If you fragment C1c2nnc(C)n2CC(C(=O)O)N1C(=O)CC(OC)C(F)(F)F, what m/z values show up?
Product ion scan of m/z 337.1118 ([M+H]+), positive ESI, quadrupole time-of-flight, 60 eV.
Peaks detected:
strong (>30%): 96.056 [C4H6N3+] 113.021 [C3H4F3O+]
medium (5-30%): 63.024 84.056 [C3H6N3+] 95.010 [C3H2F3+] 123.005 [C4H2F3O+] 137.083
weak (<5%): 139.098 [C6H11N4+]
CCS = 169.0
